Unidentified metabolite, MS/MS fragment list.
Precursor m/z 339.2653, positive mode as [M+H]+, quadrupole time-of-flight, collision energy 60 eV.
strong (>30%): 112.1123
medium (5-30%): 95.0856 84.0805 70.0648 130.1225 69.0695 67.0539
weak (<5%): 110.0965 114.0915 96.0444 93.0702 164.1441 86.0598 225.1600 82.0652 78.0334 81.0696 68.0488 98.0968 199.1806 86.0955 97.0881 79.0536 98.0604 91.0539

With [M+H]+ as the ion type, we get M = 339.2653 - 1.0073 = 338.2580.
Mass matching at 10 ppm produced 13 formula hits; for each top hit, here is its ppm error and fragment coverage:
C19H34N2O3 +3.2 ppm, 84%
C17H31FN6 -4.1 ppm, 73%
C13H35N6O2P +6.2 ppm, 67%
C14H32F2N6O -7.5 ppm, 67%
C12H31FN8O2 +7.8 ppm, 67%
m/z 225.1600 fits C12H21N2O2+ from C19H34N2O3 but has no sub-formula in C17H31FN6.
Given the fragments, C19H34N2O3 is the most plausible formula (+3.2 ppm; RDBE 4).
Consistent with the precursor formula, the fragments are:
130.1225 C7H16NO+, loss of C12H19NO2
114.0915 C6H12NO+, loss of C13H23NO2
112.1123 C7H14N+, loss of C12H21NO3
110.0965 C7H12N+, loss of C12H23NO3
95.0856 C7H11+, loss of C12H24N2O3
84.0805 C5H10N+, loss of C14H25NO3; tetrahydropyridinium (piperidine type)
70.0648 C4H8N+, loss of C15H27NO3; pyrrolinium (proline/pyrrolidine immonium)
69.0695 C5H9+, loss of C14H26N2O3
67.0539 C5H7+, loss of C14H28N2O3
What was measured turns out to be O=C(C(O)C1CCCCC1)N1CCC(OCCN2CCCCC2)C1, i.e. C19H34N2O3.
